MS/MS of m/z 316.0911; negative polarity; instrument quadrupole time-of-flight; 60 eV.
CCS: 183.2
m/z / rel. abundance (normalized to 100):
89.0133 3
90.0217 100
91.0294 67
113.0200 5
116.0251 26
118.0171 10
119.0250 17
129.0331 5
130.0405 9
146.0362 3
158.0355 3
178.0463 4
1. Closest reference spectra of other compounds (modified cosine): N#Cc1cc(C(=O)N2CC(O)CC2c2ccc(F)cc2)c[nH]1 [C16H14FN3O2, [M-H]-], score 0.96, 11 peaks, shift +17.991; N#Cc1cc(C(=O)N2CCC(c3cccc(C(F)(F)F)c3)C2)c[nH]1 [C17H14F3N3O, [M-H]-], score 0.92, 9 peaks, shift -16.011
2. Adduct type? [M-H]-
3. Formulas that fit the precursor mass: C8H15ClF3N7O (+1.6 ppm), C16H13F2N3O2 (+2.5 ppm), C8H21Cl2N7S (+8.7 ppm); 54 CHNOPSFCl formulas within 10 ppm
4. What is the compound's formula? C16H13F2N3O2
5. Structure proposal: N#Cc1cc(C(=O)N2CC(O)CC2c2ccc(F)c(F)c2)c[nH]1
